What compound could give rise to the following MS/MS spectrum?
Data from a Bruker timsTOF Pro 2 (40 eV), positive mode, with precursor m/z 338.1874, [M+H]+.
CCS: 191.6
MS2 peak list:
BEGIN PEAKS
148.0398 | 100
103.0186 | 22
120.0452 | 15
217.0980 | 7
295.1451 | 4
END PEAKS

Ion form [M+H]+; neutral M computed as 338.1874 - 1.0073 = 337.1801.
Tolerance 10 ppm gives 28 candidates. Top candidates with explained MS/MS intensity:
C13H23N9S +1.2 ppm, 100%
C20H23N3O2 +3.3 ppm, 100%
C15H24ClN7 +5.8 ppm, 100%
Candidates C20H23N3O2 and C13H23N9S share identical fragment coverage; final call C20H23N3O2 (+3.3 ppm, RDBE 11).
Peak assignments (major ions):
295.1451 C18H19N2O2+, loss of C2H5N
217.0980 C12H13N2O2+, loss of C8H11N
148.0398 C8H6NO2+, loss of C12H18N2
120.0452 C7H6NO+, loss of C13H18N2O
103.0186 C7H3O+, loss of C13H21N3O
Annotation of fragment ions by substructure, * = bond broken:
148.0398 *C(=O)c1ccc(C(N)=O)cc1
120.0452 *c1ccc(C(N)=O)cc1
What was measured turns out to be Cc1cccc(N2CCN(C(=O)c3ccc(C(N)=O)cc3)CC2)c1C, i.e. C20H23N3O2.
